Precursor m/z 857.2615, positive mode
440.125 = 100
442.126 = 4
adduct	[2M+Na]+
neutral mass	417.1358
formula	C20H23N3O5S
precursor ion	C40H46N6NaO10S2+
instrument	Bruker timsTOF Pro 2
collision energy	40 eV
ccs	277.8
